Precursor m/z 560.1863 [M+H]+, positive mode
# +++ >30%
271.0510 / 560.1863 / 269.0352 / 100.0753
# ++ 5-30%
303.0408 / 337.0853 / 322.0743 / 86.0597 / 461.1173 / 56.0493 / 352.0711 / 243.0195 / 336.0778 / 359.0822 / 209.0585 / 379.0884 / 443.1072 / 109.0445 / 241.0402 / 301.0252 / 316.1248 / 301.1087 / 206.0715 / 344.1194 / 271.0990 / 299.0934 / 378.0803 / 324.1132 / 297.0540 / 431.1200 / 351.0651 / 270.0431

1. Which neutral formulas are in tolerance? C30H27ClFN5O3 (+0.7 ppm), C23H37F3NO5PS2 (-2.3 ppm), C19H29ClF3N7O7 (+3.8 ppm); 270 CHNOPSFCl formulas within 5 ppm
2. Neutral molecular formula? C30H27ClFN5O3
3. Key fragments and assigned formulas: 337.0853 C18H14ClN4O+, 100.0753 C5H10NO+, 86.0597 C4H8NO+
4. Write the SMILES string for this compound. CC#CC(=NOCC1COCCN1)c1ccc2ncnc(Nc3ccc(OCc4cccc(F)c4)c(Cl)c3)c2c1
5. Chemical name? Epertinib
6. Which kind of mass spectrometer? Orbitrap ID-X
7. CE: stepped or merged NCE 20/30/60
